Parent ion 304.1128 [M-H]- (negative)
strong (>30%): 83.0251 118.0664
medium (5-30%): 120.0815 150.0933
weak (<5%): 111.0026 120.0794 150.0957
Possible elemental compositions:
C13H13F2N7 (+0.1 ppm), C15H19N3O2S (+0.9 ppm), C12H17F6NO (-4.4 ppm), C12H21Cl2N5 (+8.8 ppm), C13H18F3N3S (+8.9 ppm); 39 CHNOPSFCl formulas within 10 ppm
Chemical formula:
C15H19N3O2S
Annotate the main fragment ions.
150.0933 C9H12NO-, 120.0815 C8H10N-, 118.0664 C8H8N-
Degree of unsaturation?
8
Top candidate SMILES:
COC(C)c1cccc(NCc2csc(NC(C)=O)n2)c1
Instrument:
Bruker timsTOF Pro 2
Which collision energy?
60 eV
CCS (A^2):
183.9
